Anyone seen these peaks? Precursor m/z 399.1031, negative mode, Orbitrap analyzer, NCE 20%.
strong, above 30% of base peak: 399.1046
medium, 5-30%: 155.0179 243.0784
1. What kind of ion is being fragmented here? [M-H]-
2. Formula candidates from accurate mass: C17H21FN2O6S (-0.1 ppm), C14H26Cl2N4O3S (+0.3 ppm), C28H16O3 (+1.1 ppm), C20H20N2O5S (+2.7 ppm); 103 CHNOPSFCl formulas within 5 ppm
3. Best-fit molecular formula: C20H20N2O5S
4. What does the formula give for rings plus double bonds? 12
5. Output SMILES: COc1ccc(-c2nc(CCNC(=O)c3cccc(S(C)(=O)=O)c3)co2)cc1
